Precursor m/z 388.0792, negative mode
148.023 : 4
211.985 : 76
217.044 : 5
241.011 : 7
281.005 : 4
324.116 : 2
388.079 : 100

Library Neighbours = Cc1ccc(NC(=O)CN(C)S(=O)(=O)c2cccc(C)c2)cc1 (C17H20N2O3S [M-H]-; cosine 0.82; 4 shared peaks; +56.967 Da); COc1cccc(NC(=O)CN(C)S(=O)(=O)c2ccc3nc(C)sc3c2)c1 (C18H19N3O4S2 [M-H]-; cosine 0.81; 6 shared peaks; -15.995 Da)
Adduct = [M-H]-
Candidate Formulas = C18H19N3O3S2 (-0.8 ppm), C14H18F2N5O2PS (-5.7 ppm), C14H15N9OS2 (+6.1 ppm); 161 CHNOPSFCl formulas within 10 ppm
Formula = C18H19N3O3S2
Rdbe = 11
Smiles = Cc1ccc(NC(=O)CN(C)S(=O)(=O)c2ccc3nc(C)sc3c2)cc1
Instrument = Bruker timsTOF Pro 2
Collision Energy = 20 eV
Ccs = 199.1
